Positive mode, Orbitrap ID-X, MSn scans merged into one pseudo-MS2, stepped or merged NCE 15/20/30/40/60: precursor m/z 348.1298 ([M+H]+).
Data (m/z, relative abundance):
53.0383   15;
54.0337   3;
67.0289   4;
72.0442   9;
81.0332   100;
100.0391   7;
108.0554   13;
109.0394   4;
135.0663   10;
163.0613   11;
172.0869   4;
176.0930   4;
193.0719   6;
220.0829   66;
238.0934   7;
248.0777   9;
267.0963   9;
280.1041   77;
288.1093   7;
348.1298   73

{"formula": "C15H17N5O5", "groups": "ester, methoxy, furan, imidazole, pyrimidine", "smiles": "COC(=O)Cn1c(NCc2ccco2)nc2c1c(=O)n(C)c(=O)n2C"}
